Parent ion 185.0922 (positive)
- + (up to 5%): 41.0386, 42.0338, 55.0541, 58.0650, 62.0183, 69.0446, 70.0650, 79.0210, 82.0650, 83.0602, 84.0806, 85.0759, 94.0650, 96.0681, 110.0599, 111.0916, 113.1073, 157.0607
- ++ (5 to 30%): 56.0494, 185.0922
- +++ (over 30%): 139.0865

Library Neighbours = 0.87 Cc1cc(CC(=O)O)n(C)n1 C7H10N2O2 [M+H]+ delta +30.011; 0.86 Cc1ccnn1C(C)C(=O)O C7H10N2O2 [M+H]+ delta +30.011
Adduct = [M+H]+
Neutral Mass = 184.0848
Formula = C8H12N2O3
Fragments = 139.0865 C7H11N2O+; 84.0806 C5H10N+; 83.0602 C4H7N2+; 82.0650 C5H8N+; 56.0494 C3H6N+
Smiles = O=C(O)CN1CCN(C2CC2)C1=O
Instrument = Orbitrap ID-X
Collision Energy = 30% (normalized)
